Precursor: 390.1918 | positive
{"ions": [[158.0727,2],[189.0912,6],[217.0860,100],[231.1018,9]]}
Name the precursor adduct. [M+H]+
Neutral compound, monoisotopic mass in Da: 389.1838
Candidate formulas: C14H27N7O4S (0.0 ppm), C21H27NO6 (+1.8 ppm), C11H25F2N7O6 (+2.8 ppm), C13H30F2N5O2PS (+5.0 ppm); 41 CHNOPSFCl formulas within 5 ppm
What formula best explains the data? C21H27NO6
Classification: Carboxylic acids and derivatives / Amino acids, peptides, and analogues
Can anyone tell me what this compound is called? EiM07-28543
Candidate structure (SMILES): COc1ccc2c(C)c(CCC(=O)NC(CC(C)C)C(=O)O)c(=O)oc2c1C
Instrument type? Orbitrap ID-X
CE: NCE 60%
